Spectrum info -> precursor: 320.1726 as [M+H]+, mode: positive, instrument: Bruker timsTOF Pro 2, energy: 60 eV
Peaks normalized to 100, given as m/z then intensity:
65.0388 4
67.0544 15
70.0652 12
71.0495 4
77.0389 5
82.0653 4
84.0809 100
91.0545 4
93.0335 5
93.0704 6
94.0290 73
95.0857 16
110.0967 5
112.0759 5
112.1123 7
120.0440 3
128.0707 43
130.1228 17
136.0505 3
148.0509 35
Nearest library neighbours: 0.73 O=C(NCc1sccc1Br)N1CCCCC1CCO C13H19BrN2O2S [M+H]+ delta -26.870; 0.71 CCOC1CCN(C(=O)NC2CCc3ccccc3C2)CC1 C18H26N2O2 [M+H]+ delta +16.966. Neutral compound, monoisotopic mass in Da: 319.1644. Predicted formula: C15H21N5O3. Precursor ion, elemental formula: C15H22N5O3+. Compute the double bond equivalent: 8. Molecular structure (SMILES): O=C(NCc1nc(-c2ccco2)n[nH]1)N1CCCCC1CCO. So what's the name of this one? N-{[3-(furan-2-yl)-1H-1,2,4-triazol-5-yl]methyl}-2-(2-hydroxyethyl)piperidine-1-carboxamide.
